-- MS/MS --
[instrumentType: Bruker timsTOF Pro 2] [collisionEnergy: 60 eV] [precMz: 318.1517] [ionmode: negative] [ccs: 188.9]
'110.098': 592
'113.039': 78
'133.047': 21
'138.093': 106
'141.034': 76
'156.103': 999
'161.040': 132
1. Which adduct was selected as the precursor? [M-H]-
2. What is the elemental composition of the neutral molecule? C18H22FNO3
3. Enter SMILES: O=C(O)CCC1CCCCN1C(=O)CC=Cc1ccc(F)cc1
